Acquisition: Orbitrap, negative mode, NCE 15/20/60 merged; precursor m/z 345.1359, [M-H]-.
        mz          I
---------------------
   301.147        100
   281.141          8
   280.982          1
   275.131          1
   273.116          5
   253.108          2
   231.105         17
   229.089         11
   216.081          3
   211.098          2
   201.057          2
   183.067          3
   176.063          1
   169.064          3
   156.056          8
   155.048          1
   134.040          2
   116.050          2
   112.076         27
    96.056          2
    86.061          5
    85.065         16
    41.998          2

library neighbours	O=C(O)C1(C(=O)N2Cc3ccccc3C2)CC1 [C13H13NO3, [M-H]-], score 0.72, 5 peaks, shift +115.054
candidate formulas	C20H26OS2 (+1.9 ppm), C12H22N6O4S (+2.5 ppm), C17H19FN4O3 (-2.7 ppm), C11H24ClFN4O5 (+3.6 ppm), C19H23ClN2O2 (-4.7 ppm); 36 CHNOPSFCl formulas within 5 ppm
formula	C17H19FN4O3
precursor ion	C17H18FN4O3-
groups	carboxylic acid, amide, benzene ring, aryl fluoride
smiles	CC(C)(C(=O)O)C(=O)N1CCn2c(Cc3ccccc3F)nnc2C1
